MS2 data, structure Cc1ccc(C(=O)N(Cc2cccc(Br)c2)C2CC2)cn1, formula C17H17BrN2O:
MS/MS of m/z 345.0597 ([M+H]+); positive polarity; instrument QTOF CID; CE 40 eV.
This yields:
175.0866/20 (C10H11N2O+)
168.9652/31 (C7H6Br+)
161.0717/86 (C9H9N2O+)
148.0763/24
148.0632/23 (C8H8N2O+)
132.0809/21
122.0606/66 (C7H8NO+)
121.0888/21
120.0813/16
107.0733/15
93.0577/100 (C6H7N+)
